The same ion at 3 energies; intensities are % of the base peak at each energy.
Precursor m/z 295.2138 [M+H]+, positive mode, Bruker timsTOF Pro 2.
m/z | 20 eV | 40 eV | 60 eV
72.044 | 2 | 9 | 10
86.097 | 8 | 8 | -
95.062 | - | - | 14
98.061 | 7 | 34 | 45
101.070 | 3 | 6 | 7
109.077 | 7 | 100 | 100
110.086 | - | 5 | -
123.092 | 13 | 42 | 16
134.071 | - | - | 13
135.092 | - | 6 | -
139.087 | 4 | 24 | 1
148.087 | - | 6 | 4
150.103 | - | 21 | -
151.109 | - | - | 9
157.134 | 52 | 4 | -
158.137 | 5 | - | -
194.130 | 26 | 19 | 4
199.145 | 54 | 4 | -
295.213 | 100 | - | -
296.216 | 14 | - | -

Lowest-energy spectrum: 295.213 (C15H27N4O2+) on top. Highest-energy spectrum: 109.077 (C6H9N2+) on top.
Question: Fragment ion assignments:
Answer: 199.145 C10H19N2O2+, 194.130 C10H16N3O+, 157.134 C8H17N2O+, 150.103 C8H12N3+, 139.087 C7H11N2O+, 134.071 C7H8N3+, 123.092 C7H11N2+, 109.077 C6H9N2+
Question: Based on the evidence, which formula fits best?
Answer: C15H26N4O2
Question: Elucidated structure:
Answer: N1(CC(=O)NC(C)CC)CCOCC1c1c(C)n[nH]c1C
Question: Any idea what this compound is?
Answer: N-(butan-2-yl)-2-[3-(3,5-dimethyl-1H-pyrazol-4-yl)morpholin-4-yl]acetamide
